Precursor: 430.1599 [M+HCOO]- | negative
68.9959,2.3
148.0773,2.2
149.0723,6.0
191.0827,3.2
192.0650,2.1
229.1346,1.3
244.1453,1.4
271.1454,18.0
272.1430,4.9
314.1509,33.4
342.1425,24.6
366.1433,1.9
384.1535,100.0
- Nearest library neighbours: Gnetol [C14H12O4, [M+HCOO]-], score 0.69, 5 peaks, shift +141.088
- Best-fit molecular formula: C18H22F3N3O3
- Annotation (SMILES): CC(=O)Nc1cc(C(=O)NCC2CCN(C(=O)C(F)(F)F)CC2)ccc1C
- Instrument: Bruker timsTOF Pro 2
- Which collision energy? 40 eV
- CCS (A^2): 201.9
